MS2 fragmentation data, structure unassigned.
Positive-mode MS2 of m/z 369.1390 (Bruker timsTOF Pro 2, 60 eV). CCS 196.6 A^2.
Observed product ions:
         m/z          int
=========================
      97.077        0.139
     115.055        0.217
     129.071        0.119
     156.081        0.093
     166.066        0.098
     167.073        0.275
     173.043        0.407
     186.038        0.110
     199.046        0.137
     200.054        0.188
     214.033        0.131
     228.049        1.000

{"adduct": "[M+H]+", "formula": "C19H20N4O2S", "name": "2-[2-(4,5-dimethyl-1H-imidazol-1-yl)propanamido]-5-phenylthiophene-3-carboxamide", "smiles": "O=C(Nc1sc(-c2ccccc2)cc1C(N)=O)C(C)n1cnc(C)c1C"}
